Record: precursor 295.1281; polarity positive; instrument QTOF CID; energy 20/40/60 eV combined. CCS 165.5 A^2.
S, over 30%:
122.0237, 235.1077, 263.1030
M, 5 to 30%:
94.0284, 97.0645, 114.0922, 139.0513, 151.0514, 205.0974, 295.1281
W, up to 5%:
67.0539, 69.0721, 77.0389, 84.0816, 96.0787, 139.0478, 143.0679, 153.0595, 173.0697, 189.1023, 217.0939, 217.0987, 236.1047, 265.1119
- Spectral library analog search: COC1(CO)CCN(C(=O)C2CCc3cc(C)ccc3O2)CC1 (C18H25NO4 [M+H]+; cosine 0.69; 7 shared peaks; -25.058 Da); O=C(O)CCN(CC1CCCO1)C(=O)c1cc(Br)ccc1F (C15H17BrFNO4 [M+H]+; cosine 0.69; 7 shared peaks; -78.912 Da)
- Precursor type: [M+H]+
- Mass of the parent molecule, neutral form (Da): 294.1216
- What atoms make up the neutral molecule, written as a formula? C14H18N2O5
- Inferred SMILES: COC(=O)C1(CNC(=O)c2cccnc2O)CCOCC1
